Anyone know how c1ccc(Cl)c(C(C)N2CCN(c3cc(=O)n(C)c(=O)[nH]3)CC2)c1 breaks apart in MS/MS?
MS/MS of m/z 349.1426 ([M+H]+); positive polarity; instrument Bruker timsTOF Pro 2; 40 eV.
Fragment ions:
strong (>30%): 103.0550 [C8H7+] 139.0315 [C8H8Cl+] 211.1199
medium (5-30%): 137.0719 168.0776 [C7H10N3O2+] 194.0930 [C9H12N3O2+]
weak (<5%): 77.0394 [C6H5+] 111.0562 154.0983 [C7H12N3O+] 180.0774 [C8H10N3O2+]
Ion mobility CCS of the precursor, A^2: 187.3
